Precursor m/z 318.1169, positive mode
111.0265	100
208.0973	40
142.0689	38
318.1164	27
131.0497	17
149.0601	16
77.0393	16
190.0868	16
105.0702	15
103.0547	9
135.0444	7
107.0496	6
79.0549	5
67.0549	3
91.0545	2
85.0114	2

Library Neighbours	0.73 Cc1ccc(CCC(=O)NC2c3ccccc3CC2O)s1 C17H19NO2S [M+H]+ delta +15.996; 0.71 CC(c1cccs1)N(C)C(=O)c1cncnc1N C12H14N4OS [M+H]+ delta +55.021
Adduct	[M+H]+
Candidate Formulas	C7H15ClF3N9 (+1.6 ppm), C17H19NO3S (+3.3 ppm), C16H22Cl2FN (-5.4 ppm), C10H22ClFN3O3P (+7.9 ppm); 45 CHNOPSFCl formulas within 10 ppm
Formula	C17H19NO3S
Smiles	c1(CCC(=O)N(C)CCc2cccs2)ccc(C(=O)O)cc1
Instrument	Bruker timsTOF Pro 2
Collision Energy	stepped 20/40/60 eV
Ccs	173.6
